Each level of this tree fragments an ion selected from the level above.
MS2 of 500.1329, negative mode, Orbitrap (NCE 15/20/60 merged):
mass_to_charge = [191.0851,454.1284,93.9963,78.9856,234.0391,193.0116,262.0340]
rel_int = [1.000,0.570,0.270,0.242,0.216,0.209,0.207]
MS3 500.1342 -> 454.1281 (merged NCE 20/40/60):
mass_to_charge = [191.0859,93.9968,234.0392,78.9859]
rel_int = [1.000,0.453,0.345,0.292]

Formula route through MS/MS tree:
C21H27FN3O6S2- -(CH2O2)-> C20H25FN3O4S2-
Question: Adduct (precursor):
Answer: [M+HCOO]-
Question: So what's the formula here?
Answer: C20H26FN3O4S2
Question: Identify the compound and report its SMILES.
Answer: CS(=O)(=O)NCC1CCCCN1C(=O)C1CSC2(c3ccc(F)cc3)CCC(=O)N12
